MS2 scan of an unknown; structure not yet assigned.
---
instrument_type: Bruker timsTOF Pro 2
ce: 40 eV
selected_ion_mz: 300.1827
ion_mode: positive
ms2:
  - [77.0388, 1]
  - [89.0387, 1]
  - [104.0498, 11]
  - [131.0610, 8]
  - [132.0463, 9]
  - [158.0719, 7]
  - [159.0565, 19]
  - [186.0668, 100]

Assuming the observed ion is [M+H]+, M is 300.1827 - 1.0073 = 299.1754 Da.
Against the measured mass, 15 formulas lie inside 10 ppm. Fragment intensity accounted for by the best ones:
C8H23ClFN9 +1.8 ppm, 77%
C16H21N5O +2.7 ppm, 94%
C8H25N7O3S +4.9 ppm, 74%
Final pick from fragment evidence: C16H21N5O, at +2.7 ppm, RDBE 9.
Working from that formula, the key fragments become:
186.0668 C10H8N3O+, loss of C6H14N2
158.0719 C9H8N3+, loss of C7H14N2O
132.0463 C8H6NO+, loss of C8H16N4
104.0498 C7H6N+, loss of C9H16N4O
Compound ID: N-methyl-1-[3-methyl-4-(1H-1,2,4-triazol-1-yl)benzoyl]piperidin-4-amine; molecular formula C16H21N5O; SMILES CNC1CCN(C(=O)c2ccc(-n3cncn3)c(C)c2)CC1
